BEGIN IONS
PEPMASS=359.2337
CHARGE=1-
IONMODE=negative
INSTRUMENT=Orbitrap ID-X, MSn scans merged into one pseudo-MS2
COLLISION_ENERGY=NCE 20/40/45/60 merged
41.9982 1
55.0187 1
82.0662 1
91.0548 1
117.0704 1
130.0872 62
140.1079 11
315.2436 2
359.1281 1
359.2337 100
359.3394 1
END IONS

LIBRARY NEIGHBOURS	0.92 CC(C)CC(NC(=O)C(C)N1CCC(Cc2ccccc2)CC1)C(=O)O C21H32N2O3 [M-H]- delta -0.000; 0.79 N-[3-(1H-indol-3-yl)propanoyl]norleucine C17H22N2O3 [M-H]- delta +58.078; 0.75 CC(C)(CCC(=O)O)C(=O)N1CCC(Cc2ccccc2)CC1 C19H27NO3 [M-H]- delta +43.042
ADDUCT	[M-H]-
FORMULA	C21H32N2O3
FRAGMENTS	140.1079 C8H14NO-, 130.0872 C6H12NO2-
SMILES	CCC(C)C(NC(=O)C(C)N1CCC(Cc2ccccc2)CC1)C(=O)O
